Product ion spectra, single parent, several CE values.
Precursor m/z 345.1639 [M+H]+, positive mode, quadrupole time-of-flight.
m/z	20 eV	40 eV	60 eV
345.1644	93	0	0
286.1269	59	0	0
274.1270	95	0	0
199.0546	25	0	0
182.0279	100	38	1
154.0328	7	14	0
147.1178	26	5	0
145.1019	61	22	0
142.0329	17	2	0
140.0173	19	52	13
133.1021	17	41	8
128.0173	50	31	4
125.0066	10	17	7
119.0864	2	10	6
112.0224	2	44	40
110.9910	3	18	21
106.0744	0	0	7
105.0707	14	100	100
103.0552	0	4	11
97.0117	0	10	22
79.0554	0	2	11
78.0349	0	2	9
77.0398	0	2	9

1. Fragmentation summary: 286.1269 C17H20NOS+, 274.1270 C16H20NOS+, 182.0279 C8H8NO2S+, 154.0328 C7H8NOS+, 147.1178 C11H15+, 145.1019 C11H13+, 142.0329 C6H8NOS+, 140.0173 C6H6NOS+
2. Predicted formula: C19H24N2O2S
3. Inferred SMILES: CC(=O)NCc1ccc(C(=O)NCC(C)(C)c2ccc(C)cc2)s1
